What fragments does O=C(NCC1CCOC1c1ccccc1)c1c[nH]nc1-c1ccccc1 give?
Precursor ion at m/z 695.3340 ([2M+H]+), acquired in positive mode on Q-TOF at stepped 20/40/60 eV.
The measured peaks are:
STRONG (30-100%) | 348.171	171.056
MEDIUM (5-30%) | 200.082	188.082
WEAK (0-5%) | 143.086
CCS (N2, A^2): 260.0
